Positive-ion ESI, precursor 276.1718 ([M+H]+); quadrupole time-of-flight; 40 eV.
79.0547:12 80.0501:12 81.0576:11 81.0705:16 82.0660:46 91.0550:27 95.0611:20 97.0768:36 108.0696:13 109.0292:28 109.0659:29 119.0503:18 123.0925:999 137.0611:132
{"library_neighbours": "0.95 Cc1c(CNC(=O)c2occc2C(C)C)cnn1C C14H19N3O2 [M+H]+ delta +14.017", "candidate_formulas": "C12H22FN3O3 (0.0 ppm), C8H21N9S (+1.7 ppm), C14H26ClNO2 (-2.5 ppm), C15H21N3O2 (+4.2 ppm), C10H21F4N3O (+8.9 ppm); 11 CHNOPSFCl formulas within 10 ppm", "formula": "C15H21N3O2", "precursor_ion": "C15H22N3O2+", "fragments": "137.0611 C8H9O2+; 123.0925 C7H11N2+; 97.0768 C5H9N2+", "smiles": "Cc1nn(C)cc1C(C)NC(=O)c1occc1C(C)C", "name": "N-[1-(1,3-dimethyl-1H-pyrazol-4-yl)ethyl]-3-(propan-2-yl)furan-2-carboxamide"}
